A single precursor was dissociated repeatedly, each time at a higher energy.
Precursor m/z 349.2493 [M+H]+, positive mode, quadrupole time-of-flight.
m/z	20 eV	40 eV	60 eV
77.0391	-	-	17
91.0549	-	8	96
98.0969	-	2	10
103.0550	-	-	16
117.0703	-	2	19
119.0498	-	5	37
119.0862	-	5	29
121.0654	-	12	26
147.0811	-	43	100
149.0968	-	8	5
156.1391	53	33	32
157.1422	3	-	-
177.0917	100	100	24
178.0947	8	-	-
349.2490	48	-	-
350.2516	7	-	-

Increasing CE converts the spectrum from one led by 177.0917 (C11H13O2+) to one led by 147.0811 (C10H11O+).
1. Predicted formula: C20H32N2O3
2. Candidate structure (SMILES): c12cc(OC)c(CNCC3CCN(CC(C)O)CC3)cc1OC(C)C2
3. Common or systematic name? 1-[4-({[(5-methoxy-2-methyl-2,3-dihydro-1-benzofuran-6-yl)methyl]amino}methyl)piperidin-1-yl]propan-2-ol
